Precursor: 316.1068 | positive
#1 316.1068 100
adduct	[M+H]+
formula	C14H13F4N3O
instrument	Orbitrap ID-X
collision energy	NCE 20%
